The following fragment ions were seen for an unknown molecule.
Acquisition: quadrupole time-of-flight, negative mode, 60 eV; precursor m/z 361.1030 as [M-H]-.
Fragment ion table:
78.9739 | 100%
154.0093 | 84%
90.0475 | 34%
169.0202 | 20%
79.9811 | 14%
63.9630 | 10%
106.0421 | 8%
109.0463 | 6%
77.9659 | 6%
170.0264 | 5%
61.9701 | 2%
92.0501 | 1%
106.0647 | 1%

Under [M-H]-, neutral M equals 361.1030 + 1.0073 = 362.1103 Da.
We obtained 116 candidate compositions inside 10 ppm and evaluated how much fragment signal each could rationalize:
C10H21ClF2N6O2S -0.1 ppm, 100%
C9H21F2N6O3PS +0.3 ppm, 100%
C18H19FN2O3S +0.6 ppm, 100%
Tied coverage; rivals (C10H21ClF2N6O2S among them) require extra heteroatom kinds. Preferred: C18H19FN2O3S, +0.6 ppm, RDBE 10.
Annotated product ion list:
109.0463 C7H6F-, loss of C11H12N2O3S
90.0475 C7H6-, loss of C11H12FN2O3S
78.9739 HNO2S-, loss of C18H17FNO
77.9659 NO2S-, loss of C18H18FNO
63.9630 O2S-, loss of C18H18FN2O
Proposed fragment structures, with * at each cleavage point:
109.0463 *Cc1ccc(F)cc1*
90.0475 *Cc1ccc(*)cc1
78.9739 *S(N)(=O)=O
77.9659 *S(N)(=O)=O
Our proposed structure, NS(=O)(=O)c1ccc(CC(=O)NC2CCCc3ccc(F)cc32)cc1, matches the formula C18H19FN2O3S.
